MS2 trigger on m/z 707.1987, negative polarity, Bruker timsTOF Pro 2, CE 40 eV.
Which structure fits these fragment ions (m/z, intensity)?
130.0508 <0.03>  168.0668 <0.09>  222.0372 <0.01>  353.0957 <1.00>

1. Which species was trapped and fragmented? [2M-H]-
2. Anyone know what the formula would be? C16H16F2N2O5
3. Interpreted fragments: 168.0668 C8H10NO3-, 130.0508 C5H8NO3-
4. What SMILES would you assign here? Fc1cc(F)cc(N2CC(C(=O)N3CCOC(C(=O)O)C3)CC2=O)c1
